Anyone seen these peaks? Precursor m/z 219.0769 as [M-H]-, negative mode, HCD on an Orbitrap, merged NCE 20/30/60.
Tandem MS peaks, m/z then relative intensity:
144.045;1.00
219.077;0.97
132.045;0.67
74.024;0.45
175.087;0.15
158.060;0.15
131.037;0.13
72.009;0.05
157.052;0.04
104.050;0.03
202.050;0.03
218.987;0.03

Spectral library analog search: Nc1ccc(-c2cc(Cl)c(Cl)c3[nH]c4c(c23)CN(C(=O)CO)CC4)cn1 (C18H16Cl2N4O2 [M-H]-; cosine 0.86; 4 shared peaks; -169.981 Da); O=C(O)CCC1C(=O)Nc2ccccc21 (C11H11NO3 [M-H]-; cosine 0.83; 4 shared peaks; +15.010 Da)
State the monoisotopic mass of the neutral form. 220.0848
Formulas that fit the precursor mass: C6H13ClN6O (+1.1 ppm), C9H14F2N2S (-1.8 ppm), C11H12N2O3 (-2.8 ppm), C6H12F4N2O2 (+3.1 ppm)
What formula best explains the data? C11H12N2O3
Fragment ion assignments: 144.045 C9H6NO-, 132.045 C8H6NO-, 74.024 C2H4NO2-
Identify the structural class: Organoheterocyclic compounds > Indoles and derivatives > Tryptamines and derivatives
Where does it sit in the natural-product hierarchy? Amino acids and Peptides / Small peptides / Aminoacids
Which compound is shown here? 5-hydroxy-L-tryptophan
Annotated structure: c1[nH]c2ccc(O)cc2c1CC(N)C(=O)O
